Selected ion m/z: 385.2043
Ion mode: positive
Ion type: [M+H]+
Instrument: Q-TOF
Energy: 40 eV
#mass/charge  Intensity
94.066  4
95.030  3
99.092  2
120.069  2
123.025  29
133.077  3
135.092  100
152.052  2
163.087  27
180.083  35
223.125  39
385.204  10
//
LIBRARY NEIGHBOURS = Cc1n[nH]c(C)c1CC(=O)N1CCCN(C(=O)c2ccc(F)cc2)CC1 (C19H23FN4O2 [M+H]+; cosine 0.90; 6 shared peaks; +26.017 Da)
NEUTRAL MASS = 384.1962
FORMULA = C21H25FN4O2
FRAGMENTS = 223.125 C12H16FN2O+; 180.083 C10H11FNO+; 135.092 C8H11N2+
GROUPS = amide, benzene ring, pyrazole, aryl fluoride
SMILES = Cn1ncc2c1CC(C(=O)N1CCCN(C(=O)c3cccc(F)c3)CC1)CC2
NAME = 6-[4-(3-fluorobenzoyl)-1,4-diazepane-1-carbonyl]-1-methyl-4,5,6,7-tetrahydro-1H-indazole
